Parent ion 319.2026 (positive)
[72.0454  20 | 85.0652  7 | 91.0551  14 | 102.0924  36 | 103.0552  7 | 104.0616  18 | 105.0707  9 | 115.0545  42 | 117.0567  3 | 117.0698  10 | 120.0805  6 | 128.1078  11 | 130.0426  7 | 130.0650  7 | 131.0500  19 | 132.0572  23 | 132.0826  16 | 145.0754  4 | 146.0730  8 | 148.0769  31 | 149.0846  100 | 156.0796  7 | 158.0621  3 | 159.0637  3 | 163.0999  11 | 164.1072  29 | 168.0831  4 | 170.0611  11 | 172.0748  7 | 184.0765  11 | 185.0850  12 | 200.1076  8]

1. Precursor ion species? [M+H]+
2. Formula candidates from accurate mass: C18H26N2O3 (+3.1 ppm), C12H27N6O2P (+6.3 ppm), C18H29ClF2 (+8.6 ppm); 18 CHNOPSFCl formulas within 10 ppm
3. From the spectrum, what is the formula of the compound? C18H26N2O3
4. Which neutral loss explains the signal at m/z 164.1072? C8H13NO2
5. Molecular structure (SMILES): COc1ccc2c(c1NC(=O)CCNC(=O)C(C)(C)C)CCC2
6. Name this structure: N-{2-[(5-methoxy-2,3-dihydro-1H-inden-4-yl)carbamoyl]ethyl}-2,2-dimethylpropanamide
7. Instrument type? Bruker timsTOF Pro 2
8. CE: 60 eV
9. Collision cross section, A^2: 181.7
